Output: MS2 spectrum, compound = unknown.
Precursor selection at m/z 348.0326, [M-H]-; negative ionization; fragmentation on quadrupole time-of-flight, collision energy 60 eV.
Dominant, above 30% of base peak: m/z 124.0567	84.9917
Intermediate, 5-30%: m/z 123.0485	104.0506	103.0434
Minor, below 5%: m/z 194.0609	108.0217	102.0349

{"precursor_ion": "C14H10F4NO3S-", "formula": "C14H11F4NO3S", "groups": "aniline nitrogen, sulfonamide, benzene ring, trifluoromethyl, aryl fluoride", "smiles": "Cc1ccc(F)c(NS(=O)(=O)c2ccc(OC(F)(F)F)cc2)c1"}
